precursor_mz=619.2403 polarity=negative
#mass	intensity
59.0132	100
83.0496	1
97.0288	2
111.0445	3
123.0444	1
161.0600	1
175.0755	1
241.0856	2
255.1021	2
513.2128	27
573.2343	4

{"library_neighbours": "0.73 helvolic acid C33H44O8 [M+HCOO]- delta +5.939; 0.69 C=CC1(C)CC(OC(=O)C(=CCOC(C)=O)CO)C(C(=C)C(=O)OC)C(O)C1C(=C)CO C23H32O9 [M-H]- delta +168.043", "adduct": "[M+HCOO]-", "neutral_mass": "574.2414", "formula": "C30H38O11", "precursor_ion": "C31H39O13-", "fragments": "573.2343 C30H37O11-; 513.2128 C28H33O9-; 59.0132 C2H3O2-", "name": "Isochuanliansu", "smiles": "CC(=O)OC1CC(O)C23COC(O)C1(C)C2CC(O)C1(C)C2C(=O)CC(c4ccoc4)C2(C)C(OC(C)=O)C(=O)C13", "reported_from": "Melia azedarach", "instrument": "Orbitrap ID-X", "collision_energy": "merged NCE 15/20/60"}
